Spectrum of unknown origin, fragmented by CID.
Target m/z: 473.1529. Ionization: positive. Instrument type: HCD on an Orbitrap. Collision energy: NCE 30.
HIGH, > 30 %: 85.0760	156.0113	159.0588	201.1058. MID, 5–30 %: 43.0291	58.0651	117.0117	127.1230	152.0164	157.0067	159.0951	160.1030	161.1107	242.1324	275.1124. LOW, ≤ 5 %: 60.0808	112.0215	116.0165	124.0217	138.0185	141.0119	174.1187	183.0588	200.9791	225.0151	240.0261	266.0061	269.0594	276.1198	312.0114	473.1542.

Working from [M+H]+: M = 473.1529 - 1.0073 = 472.1456 Da.
Exam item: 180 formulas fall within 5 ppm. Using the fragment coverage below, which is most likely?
C19H25F5N2O4S +0.2 ppm, 98%
C19H26ClFN6O3S -0.7 ppm, 98%
C17H22F2N8O4S +0.7 ppm, 99%
C16H29FN4O7S2 -1.2 ppm, 98%
C19H28N4O6S2 +1.3 ppm, 99%
Result: C19H28N4O6S2 (+1.3 ppm, RDBE 8). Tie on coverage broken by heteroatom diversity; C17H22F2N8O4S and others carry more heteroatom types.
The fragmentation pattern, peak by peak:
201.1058 C9H17N2OS+, loss of C10H12N2O5S
161.1107 C7H17N2S+, loss of C12H12N2O6S
159.0951 C7H15N2S+, loss of C12H14N2O6S
159.0588 C6H11N2OS+, loss of C13H18N2O5S
156.0113 C6H6NO2S+, loss of C13H23N3O4S
127.1230 C7H15N2+, loss of C12H14N2O6S2
85.0760 C4H9N2+, loss of C15H20N2O6S2
Result: Cefathiamidine | C19H28N4O6S2 | CC(=O)OCC1=C(C(=O)O)N2C(=O)C(NC(=O)CSC(=NC(C)C)NC(C)C)C2SC1
How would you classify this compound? Organoheterocyclic compounds > Lactams > Beta lactams
